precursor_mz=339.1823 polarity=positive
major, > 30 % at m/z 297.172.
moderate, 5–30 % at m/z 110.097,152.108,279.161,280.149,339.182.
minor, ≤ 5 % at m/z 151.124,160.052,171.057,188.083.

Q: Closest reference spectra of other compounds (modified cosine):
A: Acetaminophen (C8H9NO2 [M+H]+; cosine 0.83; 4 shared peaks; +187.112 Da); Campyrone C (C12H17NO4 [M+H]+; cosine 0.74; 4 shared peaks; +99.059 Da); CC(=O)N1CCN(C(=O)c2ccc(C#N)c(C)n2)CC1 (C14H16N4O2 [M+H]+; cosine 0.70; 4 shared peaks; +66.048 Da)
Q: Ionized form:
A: [M+H]+
Q: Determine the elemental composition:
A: C19H22N4O2
Q: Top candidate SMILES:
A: C1CCC(C2(NC(=O)c3cc(-c4ccccc4)[nH]n3)CC2)N1C(C)=O
Q: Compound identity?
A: N-[1-(1-acetylpyrrolidin-2-yl)cyclopropyl]-5-phenyl-1H-pyrazole-3-carboxamide
Q: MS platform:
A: Bruker timsTOF Pro 2
Q: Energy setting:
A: 20 eV
Q: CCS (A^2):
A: 185.7
